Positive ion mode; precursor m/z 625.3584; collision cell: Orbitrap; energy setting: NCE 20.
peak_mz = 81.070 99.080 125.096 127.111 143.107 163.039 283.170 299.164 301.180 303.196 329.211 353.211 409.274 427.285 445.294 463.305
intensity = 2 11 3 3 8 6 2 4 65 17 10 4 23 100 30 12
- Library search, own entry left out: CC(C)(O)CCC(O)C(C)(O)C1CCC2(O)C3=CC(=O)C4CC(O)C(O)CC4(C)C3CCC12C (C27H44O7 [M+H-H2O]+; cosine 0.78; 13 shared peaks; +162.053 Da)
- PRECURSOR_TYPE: [M+H-H2O]+
- Determine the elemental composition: C33H54O12
- Formula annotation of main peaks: 463.305 C27H43O6+; 445.294 C27H41O5+; 427.285 C27H39O4+; 409.274 C27H37O3+; 329.211 C21H29O3+; 303.196 C19H27O3+; 301.180 C19H25O3+; 99.080 C6H11O+
- Biosynthetic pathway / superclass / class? Terpenoids > Steroids > Ecdysteroids
- Output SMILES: C1(CO)OC(OC(C)(C)CCC(O)C(C)(O)C2CCC3(O)C4=CC(=O)C5CC(O)C(O)CC5(C)C4CCC23C)C(O)C(O)C1O
- Anyone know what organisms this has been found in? Rhaponticum carthamoides, Pfaffia iresinoides
